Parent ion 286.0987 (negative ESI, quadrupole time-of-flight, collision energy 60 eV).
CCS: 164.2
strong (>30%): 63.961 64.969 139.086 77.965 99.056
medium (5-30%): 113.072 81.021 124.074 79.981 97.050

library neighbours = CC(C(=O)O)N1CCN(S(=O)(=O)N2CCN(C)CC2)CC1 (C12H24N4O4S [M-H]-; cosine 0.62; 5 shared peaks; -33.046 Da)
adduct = [M-H]-
formula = C10H17N5O3S
precursor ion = C10H16N5O3S-
groups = lactam; sulfonamide
smiles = CC(C)N1CCC(NS(=O)(=O)c2cnnn2C)C1=O
